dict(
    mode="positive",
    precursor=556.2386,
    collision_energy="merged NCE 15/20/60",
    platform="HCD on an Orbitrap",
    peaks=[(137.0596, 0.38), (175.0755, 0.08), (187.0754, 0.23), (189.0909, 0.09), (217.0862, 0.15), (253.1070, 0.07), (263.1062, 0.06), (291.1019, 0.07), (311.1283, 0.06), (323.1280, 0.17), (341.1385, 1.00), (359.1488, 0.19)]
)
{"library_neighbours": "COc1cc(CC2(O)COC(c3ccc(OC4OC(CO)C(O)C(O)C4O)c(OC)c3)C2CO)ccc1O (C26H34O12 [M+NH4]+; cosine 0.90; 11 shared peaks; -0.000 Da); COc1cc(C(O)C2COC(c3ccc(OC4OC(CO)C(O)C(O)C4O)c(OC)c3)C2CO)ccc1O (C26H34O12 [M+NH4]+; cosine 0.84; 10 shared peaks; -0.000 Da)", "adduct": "[M+NH4]+", "neutral_mass": "538.2050", "formula": "C26H34O12", "class": "Lignans, neolignans and related compounds > Lignan glycosides", "np_class": "Shikimates and Phenylpropanoids; Lignans", "groups": "phenol, alcohol, methoxy, glycoside, benzene ring", "smiles": "COc1cc2c(cc1O)C(c1ccc(OC3OC(CO)C(O)C(O)C3O)c(OC)c1)C(CO)C(O)(CO)C2", "name": "(+)-Cycloolivil glucoside", "reported_from": "Stereospermum cylindricum"}
